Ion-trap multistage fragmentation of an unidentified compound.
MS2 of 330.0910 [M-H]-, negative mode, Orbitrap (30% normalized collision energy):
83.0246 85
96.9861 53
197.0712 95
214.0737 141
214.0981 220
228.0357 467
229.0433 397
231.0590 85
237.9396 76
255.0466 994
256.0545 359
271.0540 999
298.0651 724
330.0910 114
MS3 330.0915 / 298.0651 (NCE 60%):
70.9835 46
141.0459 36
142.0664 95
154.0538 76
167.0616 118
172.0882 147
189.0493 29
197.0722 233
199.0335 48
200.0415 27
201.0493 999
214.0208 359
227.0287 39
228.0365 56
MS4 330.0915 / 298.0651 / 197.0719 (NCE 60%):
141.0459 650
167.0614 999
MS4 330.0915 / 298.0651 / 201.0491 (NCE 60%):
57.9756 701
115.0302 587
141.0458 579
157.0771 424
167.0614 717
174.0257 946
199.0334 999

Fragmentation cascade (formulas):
C16H16N3O3S-, minus CH4O gives C15H12N3O2S-, minus C4H3NO2 gives C11H9N2S-
Q: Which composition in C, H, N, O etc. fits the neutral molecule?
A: C16H17N3O3S
Q: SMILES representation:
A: COc1cccc2c1N(C(=O)c1csc(NC(C)=O)n1)CCC2
